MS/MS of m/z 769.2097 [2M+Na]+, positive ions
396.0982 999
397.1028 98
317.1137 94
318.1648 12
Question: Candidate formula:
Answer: C18H19N3O4S
Question: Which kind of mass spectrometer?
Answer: Bruker timsTOF Pro 2
Question: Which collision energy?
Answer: 20/40/60 eV combined
Question: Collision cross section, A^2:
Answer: 264.6
